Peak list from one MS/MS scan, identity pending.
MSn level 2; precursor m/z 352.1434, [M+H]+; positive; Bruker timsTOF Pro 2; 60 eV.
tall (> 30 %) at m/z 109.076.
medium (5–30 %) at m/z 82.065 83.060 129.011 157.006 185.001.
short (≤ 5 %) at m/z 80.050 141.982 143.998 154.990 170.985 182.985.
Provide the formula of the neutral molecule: C17H22ClN3O3
What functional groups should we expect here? amide, methoxy, benzene ring, pyrazole, aryl chloride
Which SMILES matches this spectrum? CCCOc1c(Cl)cc(C(=O)NC(C)c2cnn(C)c2)cc1OC
